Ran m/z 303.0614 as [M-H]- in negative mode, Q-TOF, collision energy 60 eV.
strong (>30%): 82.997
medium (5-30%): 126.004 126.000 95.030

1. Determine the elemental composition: C15H13FN2O2S
2. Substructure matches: amide; benzene ring; thiophene; aryl fluoride
3. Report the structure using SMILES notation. NC(=O)c1csc(C(=O)NC2CCc3ccc(F)cc32)c1
